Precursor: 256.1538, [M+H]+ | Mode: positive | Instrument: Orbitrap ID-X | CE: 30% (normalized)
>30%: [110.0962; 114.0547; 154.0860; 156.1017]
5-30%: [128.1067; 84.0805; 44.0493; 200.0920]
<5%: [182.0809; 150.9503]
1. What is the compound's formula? C13H21NO4
2. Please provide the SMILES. C=CCC1(C(=O)O)CCCN1C(=O)OC(C)(C)C
